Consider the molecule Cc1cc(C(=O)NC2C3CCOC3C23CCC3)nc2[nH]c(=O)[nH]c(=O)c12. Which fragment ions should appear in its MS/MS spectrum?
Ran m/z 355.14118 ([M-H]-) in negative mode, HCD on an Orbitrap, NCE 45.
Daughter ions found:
| m/z | rel. int. | ion |
|---|---|---|
| 312.13565 | 100 | C17H18N3O3- |
| 41.99805 | 43 | CNO- |
| 176.04608 | 43 | C8H6N3O2- |
| 355.14191 | 23 | C18H19N4O4- |
| 133.04025 | 21 |  |
| 107.06110 | 19 |  |
| 242.09352 | 11 |  |
| 284.10458 | 11 | C15H14N3O3- |
| 83.04968 | 10 | C5H7O- |
| 228.07744 | 9 |  |
| 202.02567 | 5 | C9H4N3O3- |
| 158.03536 | 4 | C8H4N3O- |
